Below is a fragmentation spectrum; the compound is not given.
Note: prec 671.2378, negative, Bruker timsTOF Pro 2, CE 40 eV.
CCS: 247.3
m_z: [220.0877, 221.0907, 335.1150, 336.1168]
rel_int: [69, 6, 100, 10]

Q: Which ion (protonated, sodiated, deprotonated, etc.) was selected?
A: [2M-H]-
Q: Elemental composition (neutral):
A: C18H16N4O3
Q: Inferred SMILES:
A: CN(CC(=O)O)C(=O)c1nc(-c2ccccc2)n(-c2ccccc2)n1
